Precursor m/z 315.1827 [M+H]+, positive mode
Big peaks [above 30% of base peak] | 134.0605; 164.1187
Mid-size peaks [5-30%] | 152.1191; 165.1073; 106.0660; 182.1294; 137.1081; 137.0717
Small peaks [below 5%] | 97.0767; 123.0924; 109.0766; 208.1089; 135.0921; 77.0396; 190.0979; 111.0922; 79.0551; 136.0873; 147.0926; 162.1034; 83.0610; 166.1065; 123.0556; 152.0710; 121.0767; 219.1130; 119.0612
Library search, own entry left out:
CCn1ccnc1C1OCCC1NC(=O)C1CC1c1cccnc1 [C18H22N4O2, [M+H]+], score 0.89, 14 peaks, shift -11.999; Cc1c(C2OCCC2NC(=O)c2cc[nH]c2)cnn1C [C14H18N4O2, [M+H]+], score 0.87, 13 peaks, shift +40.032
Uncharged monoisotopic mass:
314.1743
Which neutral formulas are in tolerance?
C14H23FN4O3 (0.0 ppm), C17H22N4O2 (+3.7 ppm), C13H27FO7 (+4.3 ppm), C16H26O6 (+7.9 ppm); 26 CHNOPSFCl formulas within 10 ppm
From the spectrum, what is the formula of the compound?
C17H22N4O2
Key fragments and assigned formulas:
182.1294 C9H16N3O+, 164.1187 C9H14N3+, 152.1191 C8H14N3+, 134.0605 C8H8NO+, 106.0660 C7H8N+
Annotated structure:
CCn1ccnc1C1OCCC1NC(=O)Cc1ccc(C)nc1
Instrument:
Bruker timsTOF Pro 2
Which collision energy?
40 eV
Collision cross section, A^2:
176.2
